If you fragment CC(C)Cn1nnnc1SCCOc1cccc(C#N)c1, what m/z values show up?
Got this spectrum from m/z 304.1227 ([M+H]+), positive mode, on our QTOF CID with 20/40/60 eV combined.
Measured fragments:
86.007  13
91.055  18 = C7H7+
101.039  3 = C8H5+
102.035  23 = C7H4N+
103.055  3 = C8H7+
116.050  16 = C8H6N+
117.058  7 = C8H7N+
118.066  24 = C8H8N+
119.050  5 = C8H7O+
120.045  3 = C7H6NO+
122.007  10
128.051  7 = C9H6N+
129.024  100 = C3H5N4S+
130.033  9
146.061  51 = C9H8NO+
150.002  10
178.033  8 = C9H8NOS+
205.044  54
248.061  60 = C10H10N5OS+
304.124  49 = C14H18N5OS+
CCS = 175.2
